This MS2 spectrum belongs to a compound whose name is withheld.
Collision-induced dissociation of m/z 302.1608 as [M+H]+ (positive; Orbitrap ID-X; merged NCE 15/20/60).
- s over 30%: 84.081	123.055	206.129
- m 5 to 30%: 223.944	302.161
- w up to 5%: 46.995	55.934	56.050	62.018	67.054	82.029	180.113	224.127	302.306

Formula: C15H19N5O2
Smiles: Cc1n[nH]c(C)c1C(=O)N1CCCC(Oc2cnccn2)C1
